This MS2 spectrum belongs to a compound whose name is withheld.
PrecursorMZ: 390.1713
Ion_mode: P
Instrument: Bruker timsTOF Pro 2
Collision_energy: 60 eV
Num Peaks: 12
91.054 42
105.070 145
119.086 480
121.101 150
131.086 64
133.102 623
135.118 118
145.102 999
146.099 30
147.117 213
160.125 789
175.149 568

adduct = [M+Na]+
precursor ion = C19H29NNaO4S+
fragments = 160.125 C12H16+, 145.102 C11H13+, 133.102 C10H13+
formula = C19H29NO4S
rdbe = 6
name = (4-tert-butyl-2,6-dimethylphenyl)methyl 2-(1,1-dioxo-1lambda6-thiomorpholin-4-yl)acetate
smiles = O(Cc1c(C)cc(C(C)(C)C)cc1C)C(=O)CN1CCS(=O)(=O)CC1
